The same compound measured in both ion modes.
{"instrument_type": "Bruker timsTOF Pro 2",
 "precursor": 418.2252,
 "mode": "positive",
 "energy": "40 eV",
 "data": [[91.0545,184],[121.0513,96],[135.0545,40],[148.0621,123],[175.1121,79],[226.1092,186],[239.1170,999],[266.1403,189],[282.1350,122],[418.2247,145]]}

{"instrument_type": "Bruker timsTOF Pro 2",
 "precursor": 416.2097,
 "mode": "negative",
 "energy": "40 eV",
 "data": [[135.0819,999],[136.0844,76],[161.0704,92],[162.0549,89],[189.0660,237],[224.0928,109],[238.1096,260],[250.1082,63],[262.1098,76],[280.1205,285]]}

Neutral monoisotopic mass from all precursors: 417.2179 from 418.2252 as [M+H]+, 417.2170 from 416.2097 as [M-H]-.
Which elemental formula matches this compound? C24H27N5O2
Write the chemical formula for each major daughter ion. from the [M+H]+ precursor, 282.1350 C15H16N5O+, 266.1403 C15H16N5+, 226.1092 C12H12N5+, 148.0621 C6H6N5+, 91.0545 C7H7+
Q: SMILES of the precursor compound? Cc1ccc(C)c(OCC(O)Cn2cnc3c(NCc4ccccc4)ncnc32)c1C
Structure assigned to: 1-[6-(benzylamino)-9H-purin-9-yl]-3-(2,3,6-trimethylphenoxy)propan-2-ol
